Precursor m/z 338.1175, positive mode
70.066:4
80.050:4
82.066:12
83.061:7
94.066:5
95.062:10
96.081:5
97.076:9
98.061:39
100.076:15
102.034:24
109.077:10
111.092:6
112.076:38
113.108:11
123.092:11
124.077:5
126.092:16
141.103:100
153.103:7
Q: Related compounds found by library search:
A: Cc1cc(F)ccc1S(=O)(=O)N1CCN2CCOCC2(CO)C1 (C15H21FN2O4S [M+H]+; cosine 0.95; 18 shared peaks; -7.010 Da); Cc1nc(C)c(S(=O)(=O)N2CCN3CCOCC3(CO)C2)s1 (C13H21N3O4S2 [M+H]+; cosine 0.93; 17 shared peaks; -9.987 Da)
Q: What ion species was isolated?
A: [M+H]+
Q: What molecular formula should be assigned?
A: C15H19N3O4S
Q: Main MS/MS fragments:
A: 141.103 C7H13N2O+, 112.076 C6H10NO+, 98.061 C5H8NO+
Q: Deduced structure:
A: N#Cc1cccc(S(=O)(=O)N2CCN3CCOCC3(CO)C2)c1
Q: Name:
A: 3-{[9a-(hydroxymethyl)-octahydropyrazino[2,1-c][1,4]oxazin-8-yl]sulfonyl}benzonitrile
Q: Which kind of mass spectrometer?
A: Bruker timsTOF Pro 2
Q: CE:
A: 60 eV
Q: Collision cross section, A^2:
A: 179.9
